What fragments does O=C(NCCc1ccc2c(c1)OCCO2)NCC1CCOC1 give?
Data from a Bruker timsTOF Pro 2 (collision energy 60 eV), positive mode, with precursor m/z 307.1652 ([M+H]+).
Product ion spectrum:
Dominant (> 30 %): 91.054 [C7H7+], 163.076 [C10H11O2+]
Intermediate (5–30 %): 65.039 [C5H5+], 67.054 [C5H7+], 77.039 [C6H5+], 79.055 [C6H7+], 102.092 [C5H12NO+], 107.049 [C7H7O+], 115.055 [C9H7+], 117.071 [C9H9+], 119.049 [C8H7O+], 120.057 [C8H8O+], 137.060 [C8H9O2+]
Minor (≤ 5 %): 85.064 [C5H9O+], 135.044 [C8H7O2+], 161.060 [C10H9O2+]
CCS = 165.1
